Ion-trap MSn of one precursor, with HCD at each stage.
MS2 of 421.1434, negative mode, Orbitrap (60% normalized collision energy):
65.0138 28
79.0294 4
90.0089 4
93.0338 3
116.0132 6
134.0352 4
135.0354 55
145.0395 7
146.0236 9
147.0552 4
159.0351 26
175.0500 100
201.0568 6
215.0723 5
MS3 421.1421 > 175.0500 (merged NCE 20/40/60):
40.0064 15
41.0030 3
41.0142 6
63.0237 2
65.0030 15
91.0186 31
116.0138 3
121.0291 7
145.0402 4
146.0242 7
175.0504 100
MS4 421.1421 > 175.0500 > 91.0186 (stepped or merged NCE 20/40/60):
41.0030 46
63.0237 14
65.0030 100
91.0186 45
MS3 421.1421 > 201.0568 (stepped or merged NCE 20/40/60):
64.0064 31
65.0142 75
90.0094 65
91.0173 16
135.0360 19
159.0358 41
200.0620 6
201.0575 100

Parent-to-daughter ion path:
C21H18FN6O3- -(C14H13FNO2)-> C7H5N5O- -(CH2N5)-> C6H3O-
Adduct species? [M-H]-. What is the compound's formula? C21H19FN6O3. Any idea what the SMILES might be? OCCNc1nc(NCc2ccc3c(c2)OCO3)nc2c1cnn2-c1ccc(F)cc1.
